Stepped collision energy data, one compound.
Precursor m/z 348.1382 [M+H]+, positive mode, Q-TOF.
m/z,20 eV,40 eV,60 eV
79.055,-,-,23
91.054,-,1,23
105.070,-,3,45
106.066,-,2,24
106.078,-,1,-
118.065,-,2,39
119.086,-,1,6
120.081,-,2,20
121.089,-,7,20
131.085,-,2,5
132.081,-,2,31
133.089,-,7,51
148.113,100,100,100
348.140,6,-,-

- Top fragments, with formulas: 148.113 C10H14N+; 133.089 C9H11N+; 132.081 C9H10N+; 121.089 C8H11N+; 120.081 C8H10N+; 118.065 C8H8N+; 106.066 C7H8N+; 105.070 C8H9+
- Formula: C17H21N3O3S
- Proposed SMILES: Cc1ccc(C)c(NC(C)C(=O)Nc2cccc(S(N)(=O)=O)c2)c1
